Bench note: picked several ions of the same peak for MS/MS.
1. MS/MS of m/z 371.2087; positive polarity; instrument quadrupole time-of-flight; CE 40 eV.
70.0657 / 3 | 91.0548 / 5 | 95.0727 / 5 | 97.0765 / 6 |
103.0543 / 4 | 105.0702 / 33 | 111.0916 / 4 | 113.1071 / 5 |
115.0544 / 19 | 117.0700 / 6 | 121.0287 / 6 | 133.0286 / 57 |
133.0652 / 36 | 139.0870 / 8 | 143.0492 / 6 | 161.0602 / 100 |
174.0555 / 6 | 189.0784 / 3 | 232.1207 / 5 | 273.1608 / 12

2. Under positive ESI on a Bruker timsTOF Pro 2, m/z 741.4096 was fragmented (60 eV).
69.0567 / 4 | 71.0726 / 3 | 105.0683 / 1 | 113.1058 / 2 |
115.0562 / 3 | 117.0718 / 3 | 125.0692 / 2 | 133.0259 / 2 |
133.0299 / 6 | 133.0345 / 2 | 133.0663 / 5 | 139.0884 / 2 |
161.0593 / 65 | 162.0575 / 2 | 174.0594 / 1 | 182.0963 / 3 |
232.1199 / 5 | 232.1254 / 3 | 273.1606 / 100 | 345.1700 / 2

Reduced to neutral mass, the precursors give 370.2014 from 371.2087 as [M+H]+, 370.2012 from 741.4096 as [2M+H]+.
{"formula": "C20H26N4O3", "fragments": "from the [2M+H]+ precursor, 133.0663 C9H9O+; 133.0299 C8H5O2+; 117.0718 C9H9+; 115.0562 C9H7+; 69.0567 C4H7N+", "smiles": "C=CCOc1ccccc1C(=O)N1CCN(C(C)c2nc(CC)no2)CC1", "name": "1-[1-(3-ethyl-1,2,4-oxadiazol-5-yl)ethyl]-4-[2-(prop-2-en-1-yloxy)benzoyl]piperazine"}
